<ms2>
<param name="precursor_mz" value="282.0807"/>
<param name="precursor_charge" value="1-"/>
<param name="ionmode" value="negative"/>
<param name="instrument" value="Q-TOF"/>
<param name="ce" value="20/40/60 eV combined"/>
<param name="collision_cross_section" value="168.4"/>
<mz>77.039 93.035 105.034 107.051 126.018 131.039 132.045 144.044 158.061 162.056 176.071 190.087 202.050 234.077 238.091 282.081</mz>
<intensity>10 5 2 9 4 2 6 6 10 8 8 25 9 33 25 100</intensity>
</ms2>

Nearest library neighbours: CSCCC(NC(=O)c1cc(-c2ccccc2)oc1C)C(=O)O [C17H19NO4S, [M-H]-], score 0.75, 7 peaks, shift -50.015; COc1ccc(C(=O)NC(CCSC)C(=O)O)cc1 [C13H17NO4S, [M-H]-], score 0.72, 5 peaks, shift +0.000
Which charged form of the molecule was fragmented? [M-H]-
Formula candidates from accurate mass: C13H17NO4S (+0.5 ppm), C16H14ClN3 (+1.2 ppm), C11H14FN5OS (-8.2 ppm); 28 CHNOPSFCl formulas within 10 ppm
What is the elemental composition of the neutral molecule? C13H17NO4S
Fragment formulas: 238.091 C12H16NO2S-, 234.077 C12H12NO4-, 190.087 C11H12NO2-, 158.061 C10H8NO-, 77.039 C6H5-
Putative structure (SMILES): COc1ccccc1C(=O)NC(CCSC)C(=O)O
